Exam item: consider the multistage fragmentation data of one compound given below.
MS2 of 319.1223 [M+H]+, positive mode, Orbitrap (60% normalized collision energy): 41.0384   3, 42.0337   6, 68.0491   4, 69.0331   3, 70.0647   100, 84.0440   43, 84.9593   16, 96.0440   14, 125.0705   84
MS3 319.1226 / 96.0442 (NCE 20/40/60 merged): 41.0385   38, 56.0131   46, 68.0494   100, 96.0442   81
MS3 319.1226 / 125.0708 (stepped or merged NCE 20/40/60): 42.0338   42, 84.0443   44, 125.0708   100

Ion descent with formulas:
C15H19N4O2S+, minus C10H13N3OS gives C5H6NO+
C15H19N4O2S+, minus C9H10N2OS gives C6H9N2O+
FORMULA: C15H18N4O2S
SMILES: Cc1cc(OC2CCN(C(=O)Nc3cccs3)C2)nc(C)n1
NAME: 3-[(2,6-dimethylpyrimidin-4-yl)oxy]-N-(thiophen-2-yl)pyrrolidine-1-carboxamide
